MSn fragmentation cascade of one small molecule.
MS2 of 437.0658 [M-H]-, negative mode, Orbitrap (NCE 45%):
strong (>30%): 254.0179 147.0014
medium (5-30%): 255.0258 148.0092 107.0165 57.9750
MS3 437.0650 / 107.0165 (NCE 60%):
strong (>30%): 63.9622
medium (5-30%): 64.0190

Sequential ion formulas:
C19H21N2O4S3-, minus C16H14N2O2S2 gives C3H7O2S-
FORMULA: C19H22N2O4S3
CLASS: Benzenoids > Benzene and substituted derivatives > Sulfanilides
SMILES: CCCS(=O)(=O)c1nc2ccc(NS(=O)(=O)Cc3cc(C)ccc3C)cc2s1
NAME: 1-(2,5-DIMETHYLPHENYL)-N-[2-(PROPANE-1-SULFONYL)-1,3-BENZOTHIAZOL-6-YL]METHANESULFONAMIDE
